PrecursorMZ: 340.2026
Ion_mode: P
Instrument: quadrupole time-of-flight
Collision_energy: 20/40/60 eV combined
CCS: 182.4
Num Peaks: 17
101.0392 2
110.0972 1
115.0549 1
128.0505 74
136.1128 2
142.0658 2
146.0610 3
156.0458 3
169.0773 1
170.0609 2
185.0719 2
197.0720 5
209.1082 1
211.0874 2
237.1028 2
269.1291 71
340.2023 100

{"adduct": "[M+H]+", "formula": "C20H25N3O2", "smiles": "COC1CC(CN2CCCC2)N(C(=O)c2nccc3ccccc23)C1"}
